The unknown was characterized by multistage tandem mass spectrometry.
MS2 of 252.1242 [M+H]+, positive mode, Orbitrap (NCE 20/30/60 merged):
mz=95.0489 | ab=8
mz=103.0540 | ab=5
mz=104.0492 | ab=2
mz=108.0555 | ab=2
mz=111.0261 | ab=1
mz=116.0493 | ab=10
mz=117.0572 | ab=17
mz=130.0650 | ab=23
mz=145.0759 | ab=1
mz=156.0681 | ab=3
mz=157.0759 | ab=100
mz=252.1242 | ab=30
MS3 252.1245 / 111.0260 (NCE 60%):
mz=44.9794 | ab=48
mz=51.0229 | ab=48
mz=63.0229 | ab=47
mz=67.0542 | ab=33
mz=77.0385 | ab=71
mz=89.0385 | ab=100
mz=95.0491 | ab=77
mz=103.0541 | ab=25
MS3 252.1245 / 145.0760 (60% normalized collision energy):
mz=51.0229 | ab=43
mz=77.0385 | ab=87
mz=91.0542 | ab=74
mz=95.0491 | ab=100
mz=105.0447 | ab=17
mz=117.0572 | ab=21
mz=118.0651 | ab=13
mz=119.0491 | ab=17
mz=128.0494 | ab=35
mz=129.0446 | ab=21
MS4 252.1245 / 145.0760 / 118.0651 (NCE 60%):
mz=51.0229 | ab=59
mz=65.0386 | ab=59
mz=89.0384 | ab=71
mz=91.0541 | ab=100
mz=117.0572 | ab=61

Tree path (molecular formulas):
C14H14N5+, minus C5H5N3 gives C9H9N2+, minus CHN gives C8H8N+
Elemental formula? C14H13N5. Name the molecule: N-[(1-phenyl-1H-pyrazol-3-yl)methyl]pyrazin-2-amine. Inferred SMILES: n1c(CNc2cnccn2)ccn1-c1ccccc1.
